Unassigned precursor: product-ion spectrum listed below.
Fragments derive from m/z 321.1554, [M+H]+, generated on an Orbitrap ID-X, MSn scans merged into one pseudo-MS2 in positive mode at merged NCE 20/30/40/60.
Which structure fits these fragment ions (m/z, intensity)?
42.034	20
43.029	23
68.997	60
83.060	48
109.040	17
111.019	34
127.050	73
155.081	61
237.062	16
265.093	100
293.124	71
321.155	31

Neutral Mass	320.1485
Neutral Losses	C2H4 (ethylene) to 293.124
Formula	C15H20N4O4
Groups	ester, pyrazole, pyrimidine
Smiles	CCOc1cc(OCC)nc(-n2ncc(C(=O)OCC)c2C)n1
